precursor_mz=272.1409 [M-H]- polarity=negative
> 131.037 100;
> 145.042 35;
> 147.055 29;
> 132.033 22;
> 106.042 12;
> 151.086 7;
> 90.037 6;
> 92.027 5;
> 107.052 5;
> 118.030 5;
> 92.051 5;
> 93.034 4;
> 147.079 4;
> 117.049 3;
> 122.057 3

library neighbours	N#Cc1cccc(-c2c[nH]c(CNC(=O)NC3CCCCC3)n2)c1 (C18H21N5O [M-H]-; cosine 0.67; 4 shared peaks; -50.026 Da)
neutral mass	273.1477
formula	C15H19N3O2
precursor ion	C15H18N3O2-
groups	phenol; benzene ring
smiles	Oc1cccc(CNc2nnc(C3CCCCC3)o2)c1
instrument	Bruker timsTOF Pro 2
collision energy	60 eV
ccs	177.0
